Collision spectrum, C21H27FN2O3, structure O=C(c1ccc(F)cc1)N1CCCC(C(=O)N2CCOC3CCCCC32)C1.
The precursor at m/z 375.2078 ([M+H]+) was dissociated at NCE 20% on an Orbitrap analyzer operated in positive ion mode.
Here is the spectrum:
	123.0242; 82
	142.1225; 30
	206.0975; 36
	234.0925; 999
	375.2076; 191
